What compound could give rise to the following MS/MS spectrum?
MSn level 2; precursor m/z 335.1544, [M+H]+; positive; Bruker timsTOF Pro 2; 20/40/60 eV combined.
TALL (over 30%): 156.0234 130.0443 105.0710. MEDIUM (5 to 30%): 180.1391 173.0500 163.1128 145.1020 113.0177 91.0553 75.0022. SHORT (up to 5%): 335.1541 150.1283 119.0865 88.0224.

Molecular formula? C16H22N4O2S. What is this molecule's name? 3-(5-ethyl-1,3,4-thiadiazol-2-yl)-1-(3-hydroxy-2,2-dimethyl-1-phenylpropyl)urea. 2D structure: CCc1nnc(NC(=O)NC(c2ccccc2)C(C)(C)CO)s1.
